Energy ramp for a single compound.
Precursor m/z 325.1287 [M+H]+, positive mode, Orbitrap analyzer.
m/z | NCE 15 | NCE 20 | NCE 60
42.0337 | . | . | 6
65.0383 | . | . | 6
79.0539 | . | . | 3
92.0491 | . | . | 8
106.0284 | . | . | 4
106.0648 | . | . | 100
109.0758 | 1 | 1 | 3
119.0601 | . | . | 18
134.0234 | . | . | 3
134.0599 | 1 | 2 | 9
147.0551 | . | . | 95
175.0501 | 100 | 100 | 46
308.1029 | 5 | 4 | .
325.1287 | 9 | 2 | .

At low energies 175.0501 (C9H7N2O2+) dominates the spectrum; 106.0648 (C7H8N+) does so at high energies.
Peak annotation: 175.0501 C9H7N2O2+; 147.0551 C8H7N2O+; 119.0601 C7H7N2+; 106.0648 C7H8N+
Neutral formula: C17H16N4O3
Output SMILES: Cn1cc(C(=O)NCc2ccc(C(N)=O)cc2)c(-c2ccoc2)n1
